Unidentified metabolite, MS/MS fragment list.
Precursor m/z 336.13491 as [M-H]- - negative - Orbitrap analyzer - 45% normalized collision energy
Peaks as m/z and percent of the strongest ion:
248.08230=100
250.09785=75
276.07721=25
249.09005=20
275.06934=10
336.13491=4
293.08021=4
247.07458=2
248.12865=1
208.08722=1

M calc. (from [M-H]-): 336.13491 + 1.0073 = 337.1422 Da
Filtering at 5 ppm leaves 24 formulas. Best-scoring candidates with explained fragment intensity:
C9H17F2N9O3 -0.2 ppm, 100%
C19H19N3O3 -1.3 ppm, 100%
C14H19F4N3O2 +2.5 ppm, 100%
Parsimony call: C19H19N3O3 (-1.3 ppm, RDBE 12) beats C9H17F2N9O3, which covers the fragments equally but needs more heteroatom kinds.
Which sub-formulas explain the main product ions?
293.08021 C16H11N3O3-, loss of C3H7
276.07721 C16H10N3O2-, loss of C3H8O
250.09785 C15H12N3O-, loss of C4H6O2
248.08230 C15H10N3O-, loss of C4H8O2
Best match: PROPAN-2-YL 4-[(4-HYDROXYPHENYL)AMINO]-7-METHYL-1,8-NAPHTHYRIDINE-3-CARBOXYLATE (C19H19N3O3), SMILES Cc1ccc2c(Nc3ccc(O)cc3)c(C(=O)OC(C)C)cnc2n1
